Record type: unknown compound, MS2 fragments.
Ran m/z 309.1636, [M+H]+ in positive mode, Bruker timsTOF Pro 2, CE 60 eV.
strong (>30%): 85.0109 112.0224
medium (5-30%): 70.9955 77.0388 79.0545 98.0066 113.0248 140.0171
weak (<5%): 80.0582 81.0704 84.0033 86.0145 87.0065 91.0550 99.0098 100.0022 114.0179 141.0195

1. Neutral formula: C16H24N2O2S
2. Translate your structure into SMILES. CCOC1CC(NC(=O)CCc2cscn2)C12CCCC2
